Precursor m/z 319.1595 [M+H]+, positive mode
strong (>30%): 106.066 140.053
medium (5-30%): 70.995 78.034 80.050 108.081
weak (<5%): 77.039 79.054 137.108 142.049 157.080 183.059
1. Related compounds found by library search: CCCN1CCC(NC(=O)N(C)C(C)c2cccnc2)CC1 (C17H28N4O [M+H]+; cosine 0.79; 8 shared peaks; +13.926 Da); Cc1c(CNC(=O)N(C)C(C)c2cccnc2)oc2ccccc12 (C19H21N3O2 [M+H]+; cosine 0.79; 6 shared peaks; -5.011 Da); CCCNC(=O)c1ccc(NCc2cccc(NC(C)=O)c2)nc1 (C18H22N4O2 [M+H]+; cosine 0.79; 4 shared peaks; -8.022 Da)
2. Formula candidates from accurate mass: C12H25ClF2N2O3 (+0.1 ppm), C16H22N4OS (+2.5 ppm), C21H19FN2 (-3.2 ppm), C12H22N4O6 (-5.4 ppm), C15H26O5S (+6.7 ppm); 33 CHNOPSFCl formulas within 10 ppm
3. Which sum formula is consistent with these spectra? C16H22N4OS
4. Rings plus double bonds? 8
5. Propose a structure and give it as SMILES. c1(C(C)N(C)C(=O)NCc2csc(C(C)C)n2)cccnc1
6. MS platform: Bruker timsTOF Pro 2
7. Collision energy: 40 eV
8. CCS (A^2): 174.4
